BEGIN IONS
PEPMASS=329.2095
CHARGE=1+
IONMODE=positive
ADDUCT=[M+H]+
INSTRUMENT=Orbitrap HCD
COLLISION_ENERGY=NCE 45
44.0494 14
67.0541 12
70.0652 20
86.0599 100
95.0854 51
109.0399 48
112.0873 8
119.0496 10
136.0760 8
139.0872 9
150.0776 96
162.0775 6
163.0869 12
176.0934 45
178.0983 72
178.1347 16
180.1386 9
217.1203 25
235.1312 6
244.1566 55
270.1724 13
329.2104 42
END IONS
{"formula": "C17H24N6O", "groups": "amide, aniline nitrogen, piperazine, pyrazole, pyrimidine", "smiles": "C1CCCCC12CN(c1ncnc3c1cnn3C)CCN2C(C)=O"}
